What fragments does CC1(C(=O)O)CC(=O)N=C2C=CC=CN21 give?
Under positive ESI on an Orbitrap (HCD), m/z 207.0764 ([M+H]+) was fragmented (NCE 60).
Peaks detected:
43.0177  7 = C2H3O+
51.0228  4 = C4H3+
57.0333  11 = C3H5O+
67.0176  7 = C4H3O+
78.0336  20 = C5H4N+
85.0282  25 = C4H5O2+
95.0602  68 = C5H7N2+
96.0442  100 = C5H6NO+
107.0603  36 = C6H7N2+
119.0604  21 = C7H7N2+
121.0396  20 = C6H5N2O+
143.0605  10 = C9H7N2+
147.0554  21 = C8H7N2O+
148.0632  7 = C8H8N2O+
161.0711  15 = C9H9N2O+
